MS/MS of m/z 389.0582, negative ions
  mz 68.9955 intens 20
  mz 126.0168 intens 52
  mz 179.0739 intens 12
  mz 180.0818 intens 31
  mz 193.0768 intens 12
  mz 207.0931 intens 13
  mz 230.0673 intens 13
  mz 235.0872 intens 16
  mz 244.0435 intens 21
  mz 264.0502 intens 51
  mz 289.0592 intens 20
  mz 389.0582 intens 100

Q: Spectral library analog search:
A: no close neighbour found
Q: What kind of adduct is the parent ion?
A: [M-H]-
Q: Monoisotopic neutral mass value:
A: 390.0661
Q: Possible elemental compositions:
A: C17H7F5N6 (+0.6 ppm), C13H12F6N2O5 (+1.1 ppm), C14H17ClFN4O4P (-1.3 ppm), C16H14F4N2O3S (-1.7 ppm); 219 CHNOPSFCl formulas within 10 ppm
Q: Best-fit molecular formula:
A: C16H14F4N2O3S
Q: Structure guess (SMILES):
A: CN(Cc1cccc(NS(=O)(=O)c2ccccc2F)c1)C(=O)C(F)(F)F
Q: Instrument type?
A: Bruker timsTOF Pro 2
Q: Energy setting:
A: 40 eV
Q: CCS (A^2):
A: 180.9
